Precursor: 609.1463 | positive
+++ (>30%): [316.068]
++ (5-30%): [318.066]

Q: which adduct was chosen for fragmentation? [2M+Na]+
What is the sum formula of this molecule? C11H12ClN7O
State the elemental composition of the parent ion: C22H24Cl2N14NaO2+
Which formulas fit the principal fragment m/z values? 316.068 C11H12ClN7NaO+
Enter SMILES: O=C(Nc1nnc[nH]1)c1nc(N2CCCC2)ncc1Cl
Instrument: Bruker timsTOF Pro 2
Energy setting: 20/40/60 eV combined
CCS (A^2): 250.0
